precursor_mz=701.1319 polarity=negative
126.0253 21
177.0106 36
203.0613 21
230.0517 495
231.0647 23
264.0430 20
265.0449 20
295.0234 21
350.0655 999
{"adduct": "[2M-H]-", "formula": "C15H17N3O3S2", "smiles": "Cc1nc(NC(=O)c2cccc(S(=O)(=O)NC3CC3)c2)sc1C", "instrument": "Bruker timsTOF Pro 2", "collision_energy": "20/40/60 eV combined", "ccs": "243.7"}
